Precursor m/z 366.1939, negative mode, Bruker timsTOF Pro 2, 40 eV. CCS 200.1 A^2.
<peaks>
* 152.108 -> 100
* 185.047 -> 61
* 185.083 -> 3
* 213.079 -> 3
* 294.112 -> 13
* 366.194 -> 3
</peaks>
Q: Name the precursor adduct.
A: [M-H]-
Q: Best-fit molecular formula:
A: C20H25N5O2
Q: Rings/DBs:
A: 11
Q: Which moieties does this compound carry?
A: amide, tertiary amine, benzene ring, furan
Q: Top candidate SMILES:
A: CCN(CC)Cc1ccc(C(=O)Nc2cccc(-c3nncn3CC)c2)o1
